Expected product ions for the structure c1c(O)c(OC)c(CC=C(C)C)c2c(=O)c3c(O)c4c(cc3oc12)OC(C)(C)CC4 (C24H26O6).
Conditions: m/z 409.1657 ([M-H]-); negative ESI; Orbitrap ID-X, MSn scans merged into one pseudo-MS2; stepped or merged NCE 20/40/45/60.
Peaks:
**Major (>30%)** 409.164	295.024	339.087	351.087
**Moderate (5-30%)** 283.023	377.140	394.141	353.102
